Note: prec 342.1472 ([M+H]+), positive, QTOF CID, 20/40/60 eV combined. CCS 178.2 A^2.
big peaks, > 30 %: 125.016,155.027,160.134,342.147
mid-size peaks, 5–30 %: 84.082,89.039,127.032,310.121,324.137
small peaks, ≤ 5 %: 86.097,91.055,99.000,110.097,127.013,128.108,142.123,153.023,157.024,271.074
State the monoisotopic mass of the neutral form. 341.1394. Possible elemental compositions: C17H24ClNO4 (+1.6 ppm), C9H21FN7O4P (+6.6 ppm), C10H18F3N7O3 (-7.0 ppm); 53 CHNOPSFCl formulas within 10 ppm. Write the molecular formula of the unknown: C17H24ClNO4. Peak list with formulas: 324.137 C17H23ClNO3+, 310.121 C16H21ClNO3+, 160.134 C8H18NO2+, 155.027 C8H8ClO+, 127.032 C7H8Cl+, 125.016 C7H6Cl+, 89.039 C7H5+, 84.082 C5H10N+. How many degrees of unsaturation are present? 6. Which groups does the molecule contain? amide; methoxy; benzene ring; morpholine; aryl chloride. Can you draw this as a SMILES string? CC1(C)CN(C(=O)Cc2cc(Cl)ccc2OC)CC(COC)O1.
